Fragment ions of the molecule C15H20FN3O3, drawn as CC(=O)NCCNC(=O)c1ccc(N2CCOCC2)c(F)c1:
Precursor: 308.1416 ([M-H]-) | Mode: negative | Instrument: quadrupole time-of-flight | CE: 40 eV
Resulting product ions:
180.083 100 C10H11FNO-
266.131 33 C13H17FN3O2-
160.076 24 C10H10NO-
91.019 23
130.066 10 C9H8N-
116.050 7 C8H6N-
85.041 6 C3H5N2O-
249.103 2 C13H14FN2O2-
CCS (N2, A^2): 181.1
